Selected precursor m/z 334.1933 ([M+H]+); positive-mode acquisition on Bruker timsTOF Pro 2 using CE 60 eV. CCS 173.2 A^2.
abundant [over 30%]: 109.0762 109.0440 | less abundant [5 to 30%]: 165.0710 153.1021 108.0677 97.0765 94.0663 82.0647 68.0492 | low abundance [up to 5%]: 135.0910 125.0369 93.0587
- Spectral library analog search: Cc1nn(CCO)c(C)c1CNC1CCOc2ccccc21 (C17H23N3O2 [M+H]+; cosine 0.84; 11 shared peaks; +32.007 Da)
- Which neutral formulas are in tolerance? C10H26ClF2N7O (+1.4 ppm), C18H24FN3O2 (+2.3 ppm), C16H29FNO3P (-2.7 ppm), C8H22F3N9O2 (+3.5 ppm), C15H28ClF4N (+4.2 ppm); 28 CHNOPSFCl formulas within 10 ppm
- From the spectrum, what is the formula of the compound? C18H24FN3O2
- Can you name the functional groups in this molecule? alcohol, secondary amine, benzene ring, pyrazole, aryl fluoride
- Identify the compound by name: 2-(4-{[(7-fluoro-2,3,4,5-tetrahydro-1-benzoxepin-5-yl)amino]methyl}-3,5-dimethyl-1H-pyrazol-1-yl)ethan-1-ol
- Which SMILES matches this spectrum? C(O)Cn1nc(C)c(CNC2CCCOc3ccc(F)cc32)c1C
